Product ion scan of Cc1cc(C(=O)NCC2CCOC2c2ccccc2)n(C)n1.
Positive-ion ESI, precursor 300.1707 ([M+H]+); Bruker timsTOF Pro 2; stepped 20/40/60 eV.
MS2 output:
[123.056, 100.0]
[300.171, 54.8]
[152.083, 30.8]
[97.077, 11.3]
[109.077, 6.0]
[91.055, 5.2]
[128.063, 5.1]
[143.086, 3.3]
[95.061, 2.2]
